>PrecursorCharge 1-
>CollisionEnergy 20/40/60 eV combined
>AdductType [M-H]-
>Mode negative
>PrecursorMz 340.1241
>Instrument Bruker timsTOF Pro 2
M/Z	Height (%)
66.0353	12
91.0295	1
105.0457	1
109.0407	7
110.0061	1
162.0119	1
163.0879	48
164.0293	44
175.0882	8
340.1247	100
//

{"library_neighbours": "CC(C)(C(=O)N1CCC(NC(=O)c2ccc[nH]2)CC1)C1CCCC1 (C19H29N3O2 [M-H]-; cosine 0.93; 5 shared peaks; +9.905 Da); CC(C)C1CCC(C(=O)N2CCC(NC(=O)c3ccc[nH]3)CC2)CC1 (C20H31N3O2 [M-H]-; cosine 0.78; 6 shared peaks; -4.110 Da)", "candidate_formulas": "C17H19N5OS (+1.0 ppm), C13H24FNO6S (+1.6 ppm), C12H14F3N9 (-3.1 ppm), C14H17F6N3 (-3.8 ppm), C13H25ClFN3O2S (-7.7 ppm); 54 CHNOPSFCl formulas within 10 ppm", "formula": "C17H19N5OS", "smiles": "Cc1cc2c(N3CCC(NC(=O)c4ccc[nH]4)CC3)ncnc2s1"}
